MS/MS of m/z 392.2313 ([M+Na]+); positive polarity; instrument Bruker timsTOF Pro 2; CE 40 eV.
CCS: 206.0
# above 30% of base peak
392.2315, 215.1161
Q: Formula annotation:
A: C22H31N3O2
Q: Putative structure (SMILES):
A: Cc1ccc(C)c(NC(=O)CN(C)C(=O)NC23CC4CC(CC(C4)C2)C3)c1
